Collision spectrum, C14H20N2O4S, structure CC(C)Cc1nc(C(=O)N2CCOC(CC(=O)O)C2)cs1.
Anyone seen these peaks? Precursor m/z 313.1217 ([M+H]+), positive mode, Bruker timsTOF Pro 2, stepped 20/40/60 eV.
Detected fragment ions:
* 82.065(4) (C5H8N+)
* 83.990(2) (C3H2NS+)
* 84.974(4)
* 99.027(7)
* 110.060(17) (C6H8NO+)
* 128.071(3) (C6H10NO2+)
* 140.053(7) (C7H10NS+)
* 150.038(2) (C8H8NS+)
* 168.048(100) (C8H10NOS+)
* 170.045(6) (C7H8NO4+)
* 186.058(5)
* 253.101(13) (C12H17N2O2S+)
* 295.112(3) (C14H19N2O3S+)
* 313.122(44) (C14H21N2O4S+)
CCS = 171.7
